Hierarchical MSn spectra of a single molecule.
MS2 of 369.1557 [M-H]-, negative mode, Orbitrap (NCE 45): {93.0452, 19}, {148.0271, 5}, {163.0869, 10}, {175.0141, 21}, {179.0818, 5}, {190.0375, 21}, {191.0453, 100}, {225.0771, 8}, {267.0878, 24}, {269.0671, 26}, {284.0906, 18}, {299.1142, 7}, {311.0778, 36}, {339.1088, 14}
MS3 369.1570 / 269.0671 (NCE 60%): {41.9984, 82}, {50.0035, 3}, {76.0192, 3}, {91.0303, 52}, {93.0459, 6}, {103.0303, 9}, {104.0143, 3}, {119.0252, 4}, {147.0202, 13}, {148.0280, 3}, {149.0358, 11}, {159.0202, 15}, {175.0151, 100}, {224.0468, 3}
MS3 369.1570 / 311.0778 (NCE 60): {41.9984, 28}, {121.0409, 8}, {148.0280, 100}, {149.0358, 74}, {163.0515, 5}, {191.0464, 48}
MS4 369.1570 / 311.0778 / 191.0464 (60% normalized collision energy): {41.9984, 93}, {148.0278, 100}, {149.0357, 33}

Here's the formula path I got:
C19H21N4O4-, minus C4H10 gives C15H11N4O4-, minus C6H4N2O gives C9H7N2O3-
formula: C19H22N4O4
smiles: c1cc(OC)c(NC(=O)c2ccnc(NC(=O)C(C)C)c2)cc1NC(C)=O
